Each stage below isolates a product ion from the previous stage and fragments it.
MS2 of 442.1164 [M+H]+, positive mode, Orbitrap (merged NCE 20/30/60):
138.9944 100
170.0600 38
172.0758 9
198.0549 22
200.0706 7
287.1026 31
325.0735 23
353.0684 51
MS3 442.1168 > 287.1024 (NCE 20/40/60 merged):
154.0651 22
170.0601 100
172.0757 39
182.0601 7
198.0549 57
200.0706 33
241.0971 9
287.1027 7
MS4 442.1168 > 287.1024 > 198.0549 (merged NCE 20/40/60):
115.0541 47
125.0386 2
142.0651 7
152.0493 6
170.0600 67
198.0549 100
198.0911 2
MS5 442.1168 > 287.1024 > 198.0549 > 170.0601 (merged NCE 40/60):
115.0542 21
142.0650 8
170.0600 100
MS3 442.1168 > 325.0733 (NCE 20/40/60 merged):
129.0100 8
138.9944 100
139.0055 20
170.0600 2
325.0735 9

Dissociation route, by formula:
C22H21ClN3O5+ -(C7H6ClNO)-> C15H15N2O4+ -(C3H7NO2)-> C12H8NO2+ -(CO)-> C11H8NO+
C22H21ClN3O5+ -(C4H7NO3)-> C18H14ClN2O2+
Give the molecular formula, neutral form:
C22H20ClN3O5
Annotated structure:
CC(NC(=O)C(Cc1cc(=O)[nH]c2ccccc12)NC(=O)c1ccc(Cl)cc1)C(=O)O
